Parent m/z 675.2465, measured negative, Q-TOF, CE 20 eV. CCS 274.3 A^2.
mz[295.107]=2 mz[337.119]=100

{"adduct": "[2M-H]-", "formula": "C19H18N2O4", "smiles": "CC(=O)N1c2ccccc2CC1C(=O)NCc1cccc(C(=O)O)c1"}
